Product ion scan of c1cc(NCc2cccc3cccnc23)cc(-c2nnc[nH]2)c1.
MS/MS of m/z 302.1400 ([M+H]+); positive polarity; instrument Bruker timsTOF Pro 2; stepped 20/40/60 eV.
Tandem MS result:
peaks = [(115.055, 11), (116.052, 6), (141.058, 11, "C10H7N+"), (142.066, 100, "C10H8N+"), (302.140, 22, "C18H16N5+")]
